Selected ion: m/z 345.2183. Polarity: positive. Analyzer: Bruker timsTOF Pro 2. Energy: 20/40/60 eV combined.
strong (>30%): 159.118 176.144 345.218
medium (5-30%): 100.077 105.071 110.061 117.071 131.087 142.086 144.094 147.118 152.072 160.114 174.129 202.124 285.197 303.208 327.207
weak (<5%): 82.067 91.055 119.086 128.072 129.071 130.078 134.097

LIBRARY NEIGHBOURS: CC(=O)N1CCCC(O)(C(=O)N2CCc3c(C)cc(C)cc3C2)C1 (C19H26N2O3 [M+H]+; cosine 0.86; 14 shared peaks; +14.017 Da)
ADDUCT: [M+H]+
NEUTRAL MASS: 344.2100
CANDIDATE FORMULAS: C12H30ClFN6O2 (+2.2 ppm), C20H28N2O3 (+3.0 ppm), C16H32F3O2P (+5.3 ppm), C15H26F2N6O (-7.5 ppm), C17H29F5O (-8.2 ppm); 26 CHNOPSFCl formulas within 10 ppm
FORMULA: C20H28N2O3
PRECURSOR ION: C20H29N2O3+
FRAGMENTS: 303.208 C18H27N2O2+, 202.124 C13H16NO+, 176.144 C12H18N+, 174.129 C12H16N+, 160.114 C11H14N+, 159.118 C12H15+, 110.061 C6H8NO+, 100.077 C5H10NO+
SMILES: CC(=O)N1CCCC(O)(C(=O)N2CCc3c(cccc3C(C)C)C2)C1
